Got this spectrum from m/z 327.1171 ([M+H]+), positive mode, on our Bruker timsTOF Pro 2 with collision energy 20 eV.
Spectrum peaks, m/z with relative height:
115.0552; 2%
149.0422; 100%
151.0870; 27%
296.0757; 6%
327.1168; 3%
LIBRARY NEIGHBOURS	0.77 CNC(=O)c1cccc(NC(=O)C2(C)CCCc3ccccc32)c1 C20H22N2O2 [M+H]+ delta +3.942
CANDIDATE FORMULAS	C18H18N2O2S (+2.8 ppm), C9H17F2N6O3P (+9.3 ppm), C23H18S (-9.5 ppm); 64 CHNOPSFCl formulas within 10 ppm
FORMULA	C18H18N2O2S
GROUPS	amide; thioether; benzene ring
SMILES	CNC(=O)c1cccc(NC(=O)C2SCCc3ccccc32)c1
